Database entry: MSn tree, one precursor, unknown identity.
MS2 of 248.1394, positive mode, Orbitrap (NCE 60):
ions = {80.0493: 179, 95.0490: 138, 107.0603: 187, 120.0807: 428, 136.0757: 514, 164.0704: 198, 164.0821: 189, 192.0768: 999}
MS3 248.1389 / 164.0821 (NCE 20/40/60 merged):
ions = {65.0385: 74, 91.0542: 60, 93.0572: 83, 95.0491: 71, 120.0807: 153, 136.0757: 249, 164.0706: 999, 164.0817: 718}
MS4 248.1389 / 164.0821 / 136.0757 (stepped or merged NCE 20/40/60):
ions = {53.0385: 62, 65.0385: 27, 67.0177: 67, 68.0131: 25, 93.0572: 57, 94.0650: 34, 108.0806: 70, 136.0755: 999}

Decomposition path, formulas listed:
C13H18N3O2+, minus C5H8O gives C8H10N3O+, minus N2 gives C8H10NO+
Adduct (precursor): [M+H]+
Which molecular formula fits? C13H17N3O2
Any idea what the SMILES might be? Cc1cc(C(=O)O)c2c(C)nn(C(C)(C)C)c2n1
